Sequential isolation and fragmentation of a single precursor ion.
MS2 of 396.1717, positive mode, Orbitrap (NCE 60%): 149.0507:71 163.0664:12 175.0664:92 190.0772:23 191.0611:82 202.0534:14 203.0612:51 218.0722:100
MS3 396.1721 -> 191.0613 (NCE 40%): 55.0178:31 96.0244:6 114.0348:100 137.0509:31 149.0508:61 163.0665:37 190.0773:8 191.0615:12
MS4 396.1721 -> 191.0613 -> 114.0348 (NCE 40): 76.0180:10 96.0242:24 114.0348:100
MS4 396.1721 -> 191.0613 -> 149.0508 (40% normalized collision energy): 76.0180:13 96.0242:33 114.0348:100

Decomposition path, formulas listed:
C22H23FN3O3+ -(C12H15NO2)-> C10H8FN2O+ -(C2H2O)-> C8H6FN2+
ADDUCT: [M+H]+
FORMULA: C22H22FN3O3
SMILES: CC(C)c1ccc(OCC(=O)N2CCc3nc4ccc(F)cn4c(=O)c3C2)cc1
